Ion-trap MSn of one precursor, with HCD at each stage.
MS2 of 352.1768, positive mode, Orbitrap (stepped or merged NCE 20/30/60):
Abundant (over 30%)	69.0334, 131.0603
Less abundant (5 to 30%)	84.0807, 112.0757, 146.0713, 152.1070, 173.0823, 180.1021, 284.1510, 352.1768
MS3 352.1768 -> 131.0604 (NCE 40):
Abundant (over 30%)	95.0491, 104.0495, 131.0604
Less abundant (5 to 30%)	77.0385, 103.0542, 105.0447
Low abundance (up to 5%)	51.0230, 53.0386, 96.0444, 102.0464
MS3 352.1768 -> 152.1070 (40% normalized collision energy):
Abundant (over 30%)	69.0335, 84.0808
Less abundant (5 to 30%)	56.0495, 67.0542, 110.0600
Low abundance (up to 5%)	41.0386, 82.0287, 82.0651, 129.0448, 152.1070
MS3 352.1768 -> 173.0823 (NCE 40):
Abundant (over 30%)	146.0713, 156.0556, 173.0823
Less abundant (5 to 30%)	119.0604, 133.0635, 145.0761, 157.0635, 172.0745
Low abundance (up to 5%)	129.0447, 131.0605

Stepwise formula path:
C19H22N5O2+ -(C11H15N3O2)-> C8H7N2+
C19H22N5O2+ -(C10H8N4O)-> C9H14NO+
C19H22N5O2+ -(C10H13NO2)-> C9H9N4+
State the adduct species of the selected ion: [M+H]+
Chemical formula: C19H21N5O2
Annotated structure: N1(C(=O)C2CC2)CCCC(c2nc(Cc3ccc4[nH]ncc4c3)no2)C1
